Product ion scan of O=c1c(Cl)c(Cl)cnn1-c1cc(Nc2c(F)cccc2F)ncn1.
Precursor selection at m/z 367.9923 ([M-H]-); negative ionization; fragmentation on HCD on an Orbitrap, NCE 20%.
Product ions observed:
347.984 100 C14H5Cl2FN5O-
367.990 58 C14H6Cl2F2N5O-
227.035 42
276.031 15 C14H3FN5O-
